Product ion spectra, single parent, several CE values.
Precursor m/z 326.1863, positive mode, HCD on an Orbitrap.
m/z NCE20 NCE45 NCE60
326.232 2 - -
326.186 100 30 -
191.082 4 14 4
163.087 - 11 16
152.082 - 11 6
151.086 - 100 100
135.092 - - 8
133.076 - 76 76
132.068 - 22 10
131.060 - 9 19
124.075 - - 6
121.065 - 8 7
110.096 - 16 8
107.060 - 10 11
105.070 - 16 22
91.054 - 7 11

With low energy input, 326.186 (C19H24N3O2+) is the prominent product ion; with high energy input, 151.086 (C8H11N2O+) is.
Name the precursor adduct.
[M+H]+
What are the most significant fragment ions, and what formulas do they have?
191.082 C10H11N2O2+; 163.087 C9H11N2O+; 152.082 C7H10N3O+; 151.086 C8H11N2O+; 133.076 C8H9N2+; 132.068 C8H8N2+; 131.060 C8H7N2+; 107.060 C6H7N2+
Suggest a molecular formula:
C19H23N3O2
What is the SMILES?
c1cccc(CCCNC(=O)Cn2cnc3c(c2=O)CCCC3)c1
